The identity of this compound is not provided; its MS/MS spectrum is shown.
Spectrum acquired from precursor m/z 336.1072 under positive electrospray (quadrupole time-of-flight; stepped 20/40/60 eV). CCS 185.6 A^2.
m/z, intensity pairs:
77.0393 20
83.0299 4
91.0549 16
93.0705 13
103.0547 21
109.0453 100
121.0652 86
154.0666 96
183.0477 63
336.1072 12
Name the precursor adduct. [M+H]+. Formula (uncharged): C17H18FNO3S. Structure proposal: CC(NC(=O)Cc1cccc(F)c1)c1ccc(S(C)(=O)=O)cc1. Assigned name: 2-(3-fluorophenyl)-N-[1-(4-methanesulfonylphenyl)ethyl]acetamide.
